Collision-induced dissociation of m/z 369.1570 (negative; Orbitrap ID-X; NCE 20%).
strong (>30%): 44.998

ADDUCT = [M+HCOO]-
FORMULA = C18H20N4O2
SMILES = COc1cc(CNn2cnnc2)ccc1OCCc1ccccc1
NAME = N-[3-methoxy-4-(2-phenylethoxy)benzyl]-4H-1,2,4-triazol-4-amine
